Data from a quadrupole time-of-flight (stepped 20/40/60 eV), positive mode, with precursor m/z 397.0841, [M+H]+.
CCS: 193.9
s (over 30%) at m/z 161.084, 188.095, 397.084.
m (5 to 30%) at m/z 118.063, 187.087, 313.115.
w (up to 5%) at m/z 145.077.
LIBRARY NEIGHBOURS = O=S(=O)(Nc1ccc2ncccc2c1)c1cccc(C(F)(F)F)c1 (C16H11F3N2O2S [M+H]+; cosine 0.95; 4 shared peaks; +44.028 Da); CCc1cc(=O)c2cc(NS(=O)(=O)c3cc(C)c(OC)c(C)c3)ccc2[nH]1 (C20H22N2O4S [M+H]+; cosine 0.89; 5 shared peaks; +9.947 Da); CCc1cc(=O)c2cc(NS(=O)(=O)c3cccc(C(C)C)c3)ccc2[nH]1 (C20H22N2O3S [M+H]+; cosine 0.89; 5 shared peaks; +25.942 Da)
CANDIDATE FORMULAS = C14H15F3N2O8 (-3.1 ppm), C18H15F3N2O3S (+3.2 ppm), C13H16ClF3N6OS (+5.4 ppm); 223 CHNOPSFCl formulas within 10 ppm
FORMULA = C18H15F3N2O3S
PRECURSOR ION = C18H16F3N2O3S+
SMILES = Cc1nc(-c2cccc(NS(=O)(=O)c3ccc(C(F)(F)F)cc3)c2)oc1C
NAME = N-[3-(4,5-dimethyl-1,3-oxazol-2-yl)phenyl]-4-(trifluoromethyl)benzene-1-sulfonamide
